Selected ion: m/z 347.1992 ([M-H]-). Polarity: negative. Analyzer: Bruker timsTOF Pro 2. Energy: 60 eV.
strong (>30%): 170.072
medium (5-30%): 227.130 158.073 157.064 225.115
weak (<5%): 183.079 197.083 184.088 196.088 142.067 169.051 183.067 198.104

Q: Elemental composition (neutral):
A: C20H24N6
Q: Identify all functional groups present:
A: tertiary amine, benzene ring, piperidine, pyrazole
Q: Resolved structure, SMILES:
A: C1C(c2n[nH]c(-c3ccccc3)n2)CCCN1Cc1cnn2c1CCC2
